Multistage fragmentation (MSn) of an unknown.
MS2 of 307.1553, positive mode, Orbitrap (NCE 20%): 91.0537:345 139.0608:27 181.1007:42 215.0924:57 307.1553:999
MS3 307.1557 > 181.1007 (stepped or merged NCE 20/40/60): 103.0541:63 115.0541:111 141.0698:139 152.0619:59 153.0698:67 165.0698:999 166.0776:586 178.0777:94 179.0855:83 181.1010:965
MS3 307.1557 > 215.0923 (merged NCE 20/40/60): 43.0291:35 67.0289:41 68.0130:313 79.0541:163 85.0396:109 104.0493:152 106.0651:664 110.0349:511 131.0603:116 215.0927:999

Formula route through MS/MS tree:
C18H19N4O+ -(C4H6N4O)-> C14H13+
C18H19N4O+ -(C7H8)-> C11H11N4O+
Adduct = [M+H]+
Formula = C18H18N4O
Smiles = Nc1cc(=O)nc(N(Cc2ccccc2)Cc2ccccc2)[nH]1
